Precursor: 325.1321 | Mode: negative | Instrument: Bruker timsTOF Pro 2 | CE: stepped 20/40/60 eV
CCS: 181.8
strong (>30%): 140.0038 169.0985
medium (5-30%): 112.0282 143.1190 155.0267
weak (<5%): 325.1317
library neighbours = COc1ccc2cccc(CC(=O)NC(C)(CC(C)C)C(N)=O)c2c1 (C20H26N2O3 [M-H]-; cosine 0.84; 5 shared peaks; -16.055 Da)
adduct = [M-H]-
neutral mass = 326.1397
formula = C16H23ClN2O3
fragments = 169.0985 C8H13N2O2-, 155.0267 C8H8ClO-, 143.1190 C7H15N2O-, 140.0038 C7H5ClO-, 112.0282 C4H4N2O2-
smiles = CNC(=O)C(CC(C)C)NC(=O)Cc1ccc(OC)cc1Cl
